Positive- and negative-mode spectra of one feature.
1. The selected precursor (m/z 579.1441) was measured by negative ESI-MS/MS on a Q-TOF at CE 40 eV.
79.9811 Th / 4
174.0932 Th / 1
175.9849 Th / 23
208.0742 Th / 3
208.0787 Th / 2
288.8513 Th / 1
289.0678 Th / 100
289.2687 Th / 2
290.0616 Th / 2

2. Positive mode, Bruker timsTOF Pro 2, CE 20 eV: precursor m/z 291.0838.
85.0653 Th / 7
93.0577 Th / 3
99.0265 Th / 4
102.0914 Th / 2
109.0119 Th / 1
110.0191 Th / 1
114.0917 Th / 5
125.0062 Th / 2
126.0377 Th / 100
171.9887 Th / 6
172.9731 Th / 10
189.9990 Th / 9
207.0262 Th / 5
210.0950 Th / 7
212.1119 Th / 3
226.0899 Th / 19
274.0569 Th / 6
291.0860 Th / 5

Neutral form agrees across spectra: 290.0757 from 579.1441 as [2M-H]-; 290.0765 from 291.0838 as [M+H]+.
{"formula": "C11H18N2O3S2", "fragments": "from the [M+H]+ precursor, 210.0950 C11H16NOS+, 189.9990 C6H8NO2S2+, 172.9731 C6H5O2S2+, 126.0377 C6H8NS+, 85.0653 C5H9O+", "smiles": "c1(CCNC(=O)CC(C)C)ccc(S(N)(=O)=O)s1"}
